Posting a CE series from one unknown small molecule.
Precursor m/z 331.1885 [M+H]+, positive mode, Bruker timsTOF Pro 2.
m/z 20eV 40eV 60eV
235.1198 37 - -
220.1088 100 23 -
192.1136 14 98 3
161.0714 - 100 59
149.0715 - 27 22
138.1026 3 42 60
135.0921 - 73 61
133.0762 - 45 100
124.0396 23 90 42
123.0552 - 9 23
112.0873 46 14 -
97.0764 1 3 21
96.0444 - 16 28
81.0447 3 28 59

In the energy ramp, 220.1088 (C11H14N3O2+) starts as the base peak and 133.0762 (C8H9N2+) ends as it.
fragments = 235.1198 C11H15N4O2+; 220.1088 C11H14N3O2+; 192.1136 C10H14N3O+; 161.0714 C9H9N2O+; 149.0715 C8H9N2O+; 138.1026 C7H12N3+; 135.0921 C8H11N2+; 133.0762 C8H9N2+
formula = C16H22N6O2
smiles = O=C1CC(C(=O)N(C)Cc2ncc[nH]2)C(c2cnn(C)c2C)N1C
